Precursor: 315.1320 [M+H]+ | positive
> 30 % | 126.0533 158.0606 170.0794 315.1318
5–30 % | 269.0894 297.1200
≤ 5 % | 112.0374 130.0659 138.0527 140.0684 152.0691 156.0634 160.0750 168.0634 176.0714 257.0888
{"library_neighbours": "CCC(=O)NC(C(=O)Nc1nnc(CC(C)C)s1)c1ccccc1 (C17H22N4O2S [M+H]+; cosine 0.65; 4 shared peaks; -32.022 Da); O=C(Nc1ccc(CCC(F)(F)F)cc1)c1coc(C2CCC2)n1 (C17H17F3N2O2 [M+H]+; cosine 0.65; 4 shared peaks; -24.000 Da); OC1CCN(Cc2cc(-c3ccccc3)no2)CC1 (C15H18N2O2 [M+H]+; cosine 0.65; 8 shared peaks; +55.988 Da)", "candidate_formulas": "C10H23FN4O2S2 (+0.2 ppm), C15H17F3N2O2 (+1.6 ppm), C11H24Cl2N4O2 (-9.3 ppm); 47 CHNOPSFCl formulas within 10 ppm", "formula": "C15H17F3N2O2", "smiles": "C(O)CCN(Cc1cc(-c2ccccc2)no1)CC(F)(F)F", "instrument": "Bruker timsTOF Pro 2", "collision_energy": "20 eV", "ccs": "170.5"}
